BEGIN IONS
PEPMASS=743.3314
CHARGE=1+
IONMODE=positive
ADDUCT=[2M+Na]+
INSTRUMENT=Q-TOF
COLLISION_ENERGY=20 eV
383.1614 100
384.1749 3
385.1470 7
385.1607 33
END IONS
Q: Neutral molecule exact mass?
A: 360.1717
Q: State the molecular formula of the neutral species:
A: C19H25ClN4O
Q: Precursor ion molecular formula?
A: C38H50Cl2N8NaO2+
